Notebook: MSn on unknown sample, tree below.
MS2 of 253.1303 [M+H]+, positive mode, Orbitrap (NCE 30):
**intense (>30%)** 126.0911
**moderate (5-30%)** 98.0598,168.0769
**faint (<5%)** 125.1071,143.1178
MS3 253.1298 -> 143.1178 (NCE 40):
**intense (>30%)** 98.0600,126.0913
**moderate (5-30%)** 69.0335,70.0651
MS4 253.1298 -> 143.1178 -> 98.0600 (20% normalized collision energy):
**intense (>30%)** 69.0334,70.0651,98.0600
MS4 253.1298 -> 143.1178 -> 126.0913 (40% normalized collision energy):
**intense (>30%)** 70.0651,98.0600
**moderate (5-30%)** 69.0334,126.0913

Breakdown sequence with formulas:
C11H17N4O3+ -(C4H2N2O2)-> C7H15N2O+ -(C2H7N)-> C5H8NO+
C11H17N4O3+ -(C4H2N2O2)-> C7H15N2O+ -(H3N)-> C7H12NO+
Chemical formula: C11H16N4O3. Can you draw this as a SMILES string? O=C1CC(C(=O)NCCCN2CCCC2=O)=NN1.
